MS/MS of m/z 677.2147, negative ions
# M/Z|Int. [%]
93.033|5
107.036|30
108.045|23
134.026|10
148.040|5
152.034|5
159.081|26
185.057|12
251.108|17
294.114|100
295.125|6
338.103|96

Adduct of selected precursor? [2M-H]-. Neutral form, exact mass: 339.1107. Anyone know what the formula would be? C19H17NO5. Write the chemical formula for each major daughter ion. 338.103 C19H16NO5-; 294.114 C18H16NO3-; 159.081 C11H11O-; 148.040 C8H6NO2-; 134.026 C7H4NO2-; 108.045 C6H6NO-. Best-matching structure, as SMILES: O=C(O)c1cc(NC(=O)C2CC23CCOc2ccccc23)ccc1O. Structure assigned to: 5-({2,3-dihydrospiro[1-benzopyran-4,1'-cyclopropan]-3'-yl}amido)-2-hydroxybenzoic acid. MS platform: Bruker timsTOF Pro 2. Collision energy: 60 eV. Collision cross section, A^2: 255.8.
